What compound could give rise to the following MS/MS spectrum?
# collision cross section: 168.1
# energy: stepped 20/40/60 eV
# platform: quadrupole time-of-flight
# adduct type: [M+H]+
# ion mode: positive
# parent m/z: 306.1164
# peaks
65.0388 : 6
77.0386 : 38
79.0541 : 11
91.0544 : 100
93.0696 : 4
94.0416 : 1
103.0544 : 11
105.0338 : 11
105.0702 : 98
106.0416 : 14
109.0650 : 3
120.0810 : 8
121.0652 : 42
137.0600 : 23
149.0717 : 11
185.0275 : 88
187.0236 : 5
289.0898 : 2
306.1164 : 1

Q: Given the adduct [M+H]+, what is the neutral mass? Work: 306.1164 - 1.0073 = 305.1091 Da.
My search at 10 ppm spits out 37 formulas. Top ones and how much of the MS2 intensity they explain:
C9H19N7OS2 -0.4 ppm, 94%
C14H13F2N5O +1.0 ppm, 95%
C16H19NO3S +1.8 ppm, 96%
C11H14F3N5O2 -2.7 ppm, 98%
C16H16FNO4 +9.1 ppm, 95%
Spectrum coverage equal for C16H19NO3S and C11H14F3N5O2. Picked C16H19NO3S, +1.8 ppm, RDBE 8.
Top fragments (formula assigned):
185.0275 C8H9O3S+, loss of C8H11N
121.0652 C8H9O+, loss of C8H11NO2S
106.0416 C7H6O+, loss of C9H14NO2S
105.0702 C8H9+, loss of C8H11NO3S
105.0338 C7H5O+, loss of C9H15NO2S
91.0544 C7H7+, loss of C9H13NO3S; benzyl/tropylium
77.0386 C6H5+, loss of C10H15NO3S; phenyl
Candidate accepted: COc1ccc(S(=O)(=O)NCCc2ccccc2)cc1C, C16H19NO3S.
